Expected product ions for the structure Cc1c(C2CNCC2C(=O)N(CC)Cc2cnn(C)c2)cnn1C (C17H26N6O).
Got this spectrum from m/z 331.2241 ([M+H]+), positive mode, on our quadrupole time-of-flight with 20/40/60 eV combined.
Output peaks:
95.062 100.0 | 138.104 28.6 | 162.102 14.6
192.115 35.4 | 235.154 33.6
CCS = 175.6
